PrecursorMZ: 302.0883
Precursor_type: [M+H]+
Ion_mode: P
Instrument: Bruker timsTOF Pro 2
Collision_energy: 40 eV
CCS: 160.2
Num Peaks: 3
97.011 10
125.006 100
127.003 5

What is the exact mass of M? 301.0806. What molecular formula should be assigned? C13H19NO3S2. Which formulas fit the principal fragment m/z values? 125.006 C6H5OS+; 97.011 C5H5S+. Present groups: amide, sulfone, thiophene. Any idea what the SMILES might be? c1(C)cscc1C(=O)N(C)C1CCCC1S(C)(=O)=O.
